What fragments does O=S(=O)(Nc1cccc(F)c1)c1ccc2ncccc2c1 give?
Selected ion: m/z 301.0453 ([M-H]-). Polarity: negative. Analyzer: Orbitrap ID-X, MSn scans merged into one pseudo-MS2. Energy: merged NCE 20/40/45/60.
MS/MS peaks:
# low abundance, ≤ 5 %
50.004; 217.077
# less abundant, 5–30 %
88.019 [C6H2N-]; 89.027 [C6H3N-]; 90.035 [C6H4N-]; 109.033; 110.041 [C6H5FN-]; 116.051; 143.062
# abundant, > 30 %
144.046; 215.061; 235.068; 237.083; 301.045 [C15H10FN2O2S-]
